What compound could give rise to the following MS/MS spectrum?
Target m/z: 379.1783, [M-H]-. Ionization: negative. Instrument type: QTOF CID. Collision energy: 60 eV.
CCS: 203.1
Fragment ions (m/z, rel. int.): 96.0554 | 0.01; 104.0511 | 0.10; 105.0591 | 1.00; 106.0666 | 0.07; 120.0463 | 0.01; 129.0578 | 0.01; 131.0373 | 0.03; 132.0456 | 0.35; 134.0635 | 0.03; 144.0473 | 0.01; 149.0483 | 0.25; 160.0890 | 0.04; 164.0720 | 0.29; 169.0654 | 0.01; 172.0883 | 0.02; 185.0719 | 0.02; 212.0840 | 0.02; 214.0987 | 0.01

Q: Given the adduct [M-H]-, what is the neutral mass? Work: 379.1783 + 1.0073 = 380.1856 Da.
At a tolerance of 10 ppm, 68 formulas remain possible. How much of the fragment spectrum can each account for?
C14H24N10OS +0.1 ppm, 99%
C18H25FN4O4 -1.1 ppm, 99%
C21H24N4O3 +1.9 ppm, 98%
Parsimony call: C21H24N4O3 (+1.9 ppm, RDBE 12) beats C14H24N10OS, which covers the fragments equally but needs more heteroatom kinds.
Explained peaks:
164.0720 C9H10NO2-, loss of C12H13N3O
132.0456 C8H6NO-, loss of C13H17N3O2
106.0666 C7H8N-, loss of C14H15N3O3
105.0591 C7H7N-, loss of C14H16N3O3
104.0511 C7H6N-, loss of C14H17N3O3
Product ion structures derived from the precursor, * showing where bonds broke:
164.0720 *Nc1cccc(C(=O)OC)c1C
106.0666 *Nc1cccc(*)c1C
105.0591 *Nc1cccc(*)c1C
104.0511 *Nc1cccc(*)c1C
Taken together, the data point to COC(=O)c1cccc(NC(=O)CCc2c(C)nc3cc(C)nn3c2C)c1C (C21H24N4O3).
